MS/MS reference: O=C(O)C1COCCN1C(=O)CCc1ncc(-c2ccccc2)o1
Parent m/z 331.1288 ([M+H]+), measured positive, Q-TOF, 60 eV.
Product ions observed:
103.0550=100;158.0606=15 C10H8NO+;105.0341=9;117.0709=8;77.0396=7 C6H5+;115.0549=3
